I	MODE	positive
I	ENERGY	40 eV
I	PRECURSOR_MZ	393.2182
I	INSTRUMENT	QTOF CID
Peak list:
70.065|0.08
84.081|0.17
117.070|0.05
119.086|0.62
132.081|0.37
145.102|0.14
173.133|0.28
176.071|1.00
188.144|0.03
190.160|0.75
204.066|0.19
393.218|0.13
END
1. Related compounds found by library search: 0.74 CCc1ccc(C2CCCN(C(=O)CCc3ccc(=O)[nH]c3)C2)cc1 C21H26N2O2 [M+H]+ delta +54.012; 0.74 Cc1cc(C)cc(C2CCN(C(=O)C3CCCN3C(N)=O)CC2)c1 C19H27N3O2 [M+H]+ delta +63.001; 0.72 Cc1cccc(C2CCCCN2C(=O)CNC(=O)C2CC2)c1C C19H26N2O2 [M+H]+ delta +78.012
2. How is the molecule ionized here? [M+H]+
3. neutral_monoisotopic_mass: 392.2100
4. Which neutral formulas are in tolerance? C21H29FN2O4 (-0.5 ppm), C24H28N2O3 (+2.4 ppm), C22H30F2N2S (+2.9 ppm), C21H38Cl2S (+9.7 ppm); 63 CHNOPSFCl formulas within 10 ppm
5. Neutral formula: C24H28N2O3
6. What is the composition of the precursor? C24H29N2O3+
7. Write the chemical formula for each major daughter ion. 190.160 C13H20N+, 176.071 C10H10NO2+, 119.086 C9H11+
8. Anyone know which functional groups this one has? amide, carbamate, benzene ring, piperidine
9. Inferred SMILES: CCc1ccc(C2CCCN(C(=O)Cc3ccc(N4CCOC4=O)cc3)C2)cc1
